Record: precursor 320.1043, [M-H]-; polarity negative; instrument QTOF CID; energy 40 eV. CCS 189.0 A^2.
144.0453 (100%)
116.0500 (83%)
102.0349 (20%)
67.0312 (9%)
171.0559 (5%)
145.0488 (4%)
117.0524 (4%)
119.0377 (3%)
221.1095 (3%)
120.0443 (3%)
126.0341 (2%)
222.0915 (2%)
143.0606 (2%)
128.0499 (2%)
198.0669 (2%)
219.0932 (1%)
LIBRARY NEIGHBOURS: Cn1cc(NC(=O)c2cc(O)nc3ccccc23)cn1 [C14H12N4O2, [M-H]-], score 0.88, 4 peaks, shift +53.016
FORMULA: C18H15N3O3
FRAGMENTS: 144.0453 C9H6NO-, 119.0377 C7H5NO-, 116.0500 C8H6N-, 102.0349 C7H4N-, 67.0312 C3H3N2-
SMILES: O=C(O)c1ccc(C(=O)NCc2ccccc2-n2cccn2)cc1
